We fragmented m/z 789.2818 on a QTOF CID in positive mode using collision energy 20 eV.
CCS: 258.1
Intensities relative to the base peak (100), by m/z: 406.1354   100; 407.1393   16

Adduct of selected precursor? [2M+Na]+. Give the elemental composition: C18H20F3N3O3. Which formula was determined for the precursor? C36H40F6N6NaO6+. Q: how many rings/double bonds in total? 9.
